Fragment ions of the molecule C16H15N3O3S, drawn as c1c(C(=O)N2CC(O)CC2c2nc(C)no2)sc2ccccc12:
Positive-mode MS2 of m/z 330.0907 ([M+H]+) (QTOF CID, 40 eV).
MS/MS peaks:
big peaks [over 30%] | 161.0064
mid-size peaks [5 to 30%] | 133.0113, 163.0030
small peaks [up to 5%] | 89.0390
